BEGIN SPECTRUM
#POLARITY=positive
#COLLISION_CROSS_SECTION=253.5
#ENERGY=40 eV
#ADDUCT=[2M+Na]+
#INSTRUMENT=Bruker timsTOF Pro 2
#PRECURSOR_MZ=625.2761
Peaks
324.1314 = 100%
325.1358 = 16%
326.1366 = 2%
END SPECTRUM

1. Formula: C16H19N3O3
2. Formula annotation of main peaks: 324.1314 C16H19N3NaO3+
